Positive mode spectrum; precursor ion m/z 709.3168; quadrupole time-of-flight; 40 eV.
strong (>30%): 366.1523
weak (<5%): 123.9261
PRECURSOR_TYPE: [2M+Na]+
Composition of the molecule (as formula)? C17H21N5O3
